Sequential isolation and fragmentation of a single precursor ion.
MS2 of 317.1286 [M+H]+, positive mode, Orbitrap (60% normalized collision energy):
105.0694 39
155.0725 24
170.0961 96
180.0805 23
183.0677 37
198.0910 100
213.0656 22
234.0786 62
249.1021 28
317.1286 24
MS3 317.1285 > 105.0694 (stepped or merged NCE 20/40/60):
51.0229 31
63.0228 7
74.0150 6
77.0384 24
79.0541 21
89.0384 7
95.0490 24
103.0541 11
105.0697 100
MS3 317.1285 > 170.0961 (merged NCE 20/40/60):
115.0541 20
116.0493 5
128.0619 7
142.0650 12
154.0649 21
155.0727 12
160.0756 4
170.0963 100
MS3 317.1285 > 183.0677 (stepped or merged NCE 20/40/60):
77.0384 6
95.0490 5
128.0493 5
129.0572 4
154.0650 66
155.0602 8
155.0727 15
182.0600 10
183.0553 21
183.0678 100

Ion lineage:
C20H17N2O2+ -(C12H8N2O2)-> C8H9+
{"formula": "C20H16N2O2", "smiles": "c1(C)cc(C)ccc1-n1c(-c2ccco2)nc2ccccc2c1=O", "name": "3-(2,4-dimethylphenyl)-2-(2-furyl)-4(3H)-quinazolinone"}
